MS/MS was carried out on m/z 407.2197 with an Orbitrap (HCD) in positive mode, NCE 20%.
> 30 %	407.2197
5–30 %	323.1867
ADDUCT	[M+H]+
FORMULA	C22H26N6O2
CLASS	Organoheterocyclic compounds > Azoles
SMILES	Cc1nn2c(NC(CC)c3nc(C)no3)cc(C)nc2c1-c1ccc(OC)cc1C
NAME	Verucerfont
